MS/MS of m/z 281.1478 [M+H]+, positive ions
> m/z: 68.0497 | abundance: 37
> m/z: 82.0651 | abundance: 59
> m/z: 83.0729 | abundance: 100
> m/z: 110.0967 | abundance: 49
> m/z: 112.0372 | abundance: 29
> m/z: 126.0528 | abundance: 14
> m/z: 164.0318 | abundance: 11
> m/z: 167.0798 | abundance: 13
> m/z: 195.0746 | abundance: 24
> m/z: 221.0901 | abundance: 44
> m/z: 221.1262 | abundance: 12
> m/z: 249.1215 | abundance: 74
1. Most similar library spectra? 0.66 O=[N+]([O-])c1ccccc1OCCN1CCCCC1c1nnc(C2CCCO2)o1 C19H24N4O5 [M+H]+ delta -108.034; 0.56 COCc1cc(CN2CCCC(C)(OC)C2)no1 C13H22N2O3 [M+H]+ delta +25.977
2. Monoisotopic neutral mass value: 280.1399
3. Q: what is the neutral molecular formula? C12H19F3N2O2
4. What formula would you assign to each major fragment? 249.1215 C11H16F3N2O+; 83.0729 C5H9N+; 82.0651 C5H8N+
5. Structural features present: lactam, methoxy, tertiary amine, piperidine, trifluoromethyl
6. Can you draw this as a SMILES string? COC1CCCN(C2CCN(CC(F)(F)F)C2=O)C1
7. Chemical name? 3-(3-methoxypiperidin-1-yl)-1-(2,2,2-trifluoroethyl)pyrrolidin-2-one
8. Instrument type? Bruker timsTOF Pro 2
9. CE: 40 eV
10. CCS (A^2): 156.0
